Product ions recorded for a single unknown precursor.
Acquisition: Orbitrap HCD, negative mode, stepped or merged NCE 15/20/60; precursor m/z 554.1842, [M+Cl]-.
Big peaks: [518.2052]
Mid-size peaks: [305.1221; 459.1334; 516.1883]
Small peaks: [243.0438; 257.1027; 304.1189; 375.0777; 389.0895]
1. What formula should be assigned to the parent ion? C27H30Cl2N7O2-
2. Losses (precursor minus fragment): ClH (hydrogen chloride) to 518.2052
3. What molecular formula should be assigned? C27H30ClN7O2
4. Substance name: Mutant EGFR inhibitor
5. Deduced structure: c1ccc2[nH]cc(-c3nc(Nc4cc(NC(=O)C=C)c(N(C)CCN(C)C)cc4OC)ncc3Cl)c2c1
